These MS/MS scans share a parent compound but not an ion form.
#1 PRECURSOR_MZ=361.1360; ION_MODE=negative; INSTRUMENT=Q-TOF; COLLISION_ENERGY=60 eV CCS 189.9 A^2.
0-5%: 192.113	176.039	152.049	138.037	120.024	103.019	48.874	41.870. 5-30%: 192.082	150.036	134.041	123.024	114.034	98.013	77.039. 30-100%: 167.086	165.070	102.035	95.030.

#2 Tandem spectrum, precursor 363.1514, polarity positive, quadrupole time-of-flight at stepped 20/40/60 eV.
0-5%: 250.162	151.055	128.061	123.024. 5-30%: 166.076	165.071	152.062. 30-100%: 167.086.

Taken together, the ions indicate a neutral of 362.1433 from 361.1360 as [M-H]-, 362.1441 from 363.1514 as [M+H]+.
Q: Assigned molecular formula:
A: C22H19FN2O2
Q: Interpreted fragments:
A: from the [M+H]+ precursor, 166.076 C13H10+
Q: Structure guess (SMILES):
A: O=C(CNC(=O)c1ccc(F)cc1)NC(c1ccccc1)c1ccccc1
